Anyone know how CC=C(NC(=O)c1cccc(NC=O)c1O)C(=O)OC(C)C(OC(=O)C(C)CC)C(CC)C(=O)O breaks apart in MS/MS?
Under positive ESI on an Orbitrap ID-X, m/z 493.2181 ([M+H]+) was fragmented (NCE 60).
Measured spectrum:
71.049   4, 81.070   8, 108.044   3, 109.065   6,
126.055   6, 127.075   20, 136.039   100, 146.024   4,
154.050   9, 164.034   7, 219.077   5
